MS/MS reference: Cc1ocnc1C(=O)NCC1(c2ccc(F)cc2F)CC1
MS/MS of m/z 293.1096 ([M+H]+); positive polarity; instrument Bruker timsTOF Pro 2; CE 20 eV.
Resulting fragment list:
# | Ion m/z | Rel. Int.
1 | 110.0239 | 100
2 | 127.0354 | 10
3 | 127.0505 | 77
4 | 139.0353 | 4
5 | 139.0502 | 3
6 | 167.0670 | 79
7 | 293.1098 | 21
CCS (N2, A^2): 160.5
